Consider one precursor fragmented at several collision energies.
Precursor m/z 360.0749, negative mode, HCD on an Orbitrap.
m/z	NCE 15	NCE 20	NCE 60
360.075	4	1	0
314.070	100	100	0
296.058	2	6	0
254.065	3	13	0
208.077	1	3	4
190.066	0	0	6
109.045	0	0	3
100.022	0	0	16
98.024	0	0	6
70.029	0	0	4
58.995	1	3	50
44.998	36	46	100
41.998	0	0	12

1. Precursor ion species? [M+HCOO]-
2. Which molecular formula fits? C14H18FNO2S2
3. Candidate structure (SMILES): O=C(Cc1ccc(F)cc1)NCC1(O)CSCCSC1
